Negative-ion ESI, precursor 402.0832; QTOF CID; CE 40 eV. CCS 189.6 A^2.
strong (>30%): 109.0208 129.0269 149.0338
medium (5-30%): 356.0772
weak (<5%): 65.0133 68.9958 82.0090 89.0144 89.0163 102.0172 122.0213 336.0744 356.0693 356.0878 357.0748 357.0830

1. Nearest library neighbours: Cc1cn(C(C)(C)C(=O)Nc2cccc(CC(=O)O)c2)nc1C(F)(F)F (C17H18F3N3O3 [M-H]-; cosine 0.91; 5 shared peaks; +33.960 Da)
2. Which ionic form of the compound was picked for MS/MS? [M+HCOO]-
3. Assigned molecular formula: C16H15ClF3N3O
4. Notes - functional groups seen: amide; benzene ring; pyrazole; trifluoromethyl; aryl chloride
5. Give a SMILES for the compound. O=C(NCC1(c2cccc(Cl)c2)CC1)c1cnn(CC(F)(F)F)c1
